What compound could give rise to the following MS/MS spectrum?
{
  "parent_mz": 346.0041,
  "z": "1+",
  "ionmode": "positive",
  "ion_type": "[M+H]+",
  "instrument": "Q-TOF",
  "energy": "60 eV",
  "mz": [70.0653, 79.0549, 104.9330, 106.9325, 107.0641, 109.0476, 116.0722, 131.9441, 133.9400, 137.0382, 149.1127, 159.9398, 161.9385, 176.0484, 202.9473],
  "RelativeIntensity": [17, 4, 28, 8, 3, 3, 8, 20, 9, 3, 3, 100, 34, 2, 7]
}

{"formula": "C11H12BrN3O5", "smiles": "O=C(O)C1CCCN1C(=O)Cn1cc(Br)c(=O)[nH]c1=O", "name": "(2R)-1-[2-(5-bromo-2,4-dioxo-1,2,3,4-tetrahydropyrimidin-1-yl)acetyl]pyrrolidine-2-carboxylic acid"}
